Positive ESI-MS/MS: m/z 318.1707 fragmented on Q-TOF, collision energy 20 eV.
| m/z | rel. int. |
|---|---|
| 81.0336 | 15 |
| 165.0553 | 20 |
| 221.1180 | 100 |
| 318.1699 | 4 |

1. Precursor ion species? [M+H]+
2. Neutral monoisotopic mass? 317.1627
3. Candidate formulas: C11H23N7O2S (+0.1 ppm), C19H19N5 (-2.0 ppm), C18H23NO4 (+2.3 ppm), C13H24ClN5O2 (+5.0 ppm), C13H21F2N5O2 (-9.2 ppm); 26 CHNOPSFCl formulas within 10 ppm
4. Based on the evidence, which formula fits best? C18H23NO4
5. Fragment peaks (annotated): 221.1180 C13H17O3+; 165.0553 C9H9O3+; 81.0336 C5H5O+
6. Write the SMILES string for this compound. CCOc1cc(C(=O)NCc2ccco2)ccc1OCC(C)C
